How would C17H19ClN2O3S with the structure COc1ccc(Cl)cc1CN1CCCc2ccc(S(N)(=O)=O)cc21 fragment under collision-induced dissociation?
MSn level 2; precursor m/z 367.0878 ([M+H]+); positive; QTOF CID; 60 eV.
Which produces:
strong (>30%): 125.0161
medium (5-30%): 89.0393 99.0002 155.0263
weak (<5%): 91.0548 127.0318 270.0683
